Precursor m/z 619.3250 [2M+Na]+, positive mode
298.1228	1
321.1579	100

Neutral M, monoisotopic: 298.1681
Give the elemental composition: C18H22N2O2
MS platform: Bruker timsTOF Pro 2
Collision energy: 40 eV
Collision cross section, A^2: 241.4
